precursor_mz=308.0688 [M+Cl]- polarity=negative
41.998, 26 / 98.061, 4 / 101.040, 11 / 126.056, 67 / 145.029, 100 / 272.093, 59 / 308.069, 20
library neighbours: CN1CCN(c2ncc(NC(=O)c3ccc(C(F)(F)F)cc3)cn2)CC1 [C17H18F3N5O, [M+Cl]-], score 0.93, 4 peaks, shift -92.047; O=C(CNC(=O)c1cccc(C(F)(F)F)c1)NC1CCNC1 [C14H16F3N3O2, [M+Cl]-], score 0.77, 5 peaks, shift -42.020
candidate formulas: C7H19N3O6S (-0.2 ppm), C10H15F4NO3 (+2.2 ppm), C15H15NO4 (-2.6 ppm), C8H12FN7O3 (+3.1 ppm), C7H17ClFN5O3 (-3.6 ppm); 11 CHNOPSFCl formulas within 5 ppm
formula: C15H15NO4
neutral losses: ClH (hydrogen chloride) to 272.093
smiles: O=C(NCC1(O)CCC1)c1cc(=O)c2ccccc2o1
instrument: Orbitrap ID-X, MSn scans merged into one pseudo-MS2
collision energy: merged NCE 15/20/40/60
